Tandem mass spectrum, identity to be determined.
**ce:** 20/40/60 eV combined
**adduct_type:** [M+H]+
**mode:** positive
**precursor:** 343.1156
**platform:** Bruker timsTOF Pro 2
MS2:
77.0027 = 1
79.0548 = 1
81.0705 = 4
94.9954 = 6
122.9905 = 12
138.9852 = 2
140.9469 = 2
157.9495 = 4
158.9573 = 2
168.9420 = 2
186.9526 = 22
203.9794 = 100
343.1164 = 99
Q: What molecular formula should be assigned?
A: C15H22N2O3S2
Q: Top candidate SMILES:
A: Cc1cc(S(N)(=O)=O)sc1C(=O)N1CCCC2CCCCC21
Q: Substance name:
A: 5-(decahydroquinoline-1-carbonyl)-4-methylthiophene-2-sulfonamide
